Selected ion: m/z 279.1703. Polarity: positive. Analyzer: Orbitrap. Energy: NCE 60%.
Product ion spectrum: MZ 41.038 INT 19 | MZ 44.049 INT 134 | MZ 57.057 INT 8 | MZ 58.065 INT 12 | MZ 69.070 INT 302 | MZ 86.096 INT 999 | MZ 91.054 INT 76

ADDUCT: [M+H]+
FORMULA: C15H22N2O3
GROUPS: ester; methoxy; urea; benzene ring
SMILES: CCC(C)C(NC(=O)NCc1ccccc1)C(=O)OC
